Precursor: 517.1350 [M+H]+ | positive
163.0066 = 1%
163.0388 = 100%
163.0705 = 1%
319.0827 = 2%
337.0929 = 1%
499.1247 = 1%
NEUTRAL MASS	516.1268
FORMULA	C25H24O12
CLASS	Alcohols and polyols
NP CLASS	Shikimates and Phenylpropanoids > Phenylpropanoids (C6-C3)
GROUPS	carboxylic acid; ester; phenol; alcohol; benzene ring
SMILES	O=C(C=Cc1ccc(O)c(O)c1)OC1CC(O)(C(=O)O)CC(O)C1OC(=O)C=Cc1ccc(O)c(O)c1
MAIN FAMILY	Asteraceae
INSTRUMENT	Orbitrap ID-X
COLLISION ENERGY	NCE 20%
